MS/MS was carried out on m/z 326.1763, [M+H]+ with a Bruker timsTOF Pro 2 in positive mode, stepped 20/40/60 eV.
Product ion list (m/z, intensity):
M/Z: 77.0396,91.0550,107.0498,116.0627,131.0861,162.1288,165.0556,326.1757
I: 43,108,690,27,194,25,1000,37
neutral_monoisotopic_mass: 325.1678
Formula, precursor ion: C20H24NO3+
Main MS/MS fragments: 165.0556 C9H9O3+; 131.0861 C10H11+; 107.0498 C7H7O+
Calculated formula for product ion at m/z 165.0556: C9H9O3+
Determine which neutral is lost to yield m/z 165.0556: C11H15N
Any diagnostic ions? 107.0498 = hydroxybenzyl, 91.0550 = benzyl/tropylium, 77.0396 = phenyl
Candidate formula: C20H23NO3
Which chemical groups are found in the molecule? carboxylic acid; tertiary amine; benzene ring
Elucidated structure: CN(Cc1ccc(OCC(=O)O)cc1)CC1CC1c1ccccc1
Identify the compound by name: rac-2-(4-{[methyl({[(1R,2R)-2-phenylcyclopropyl]methyl})amino]methyl}phenoxy)acetic acid
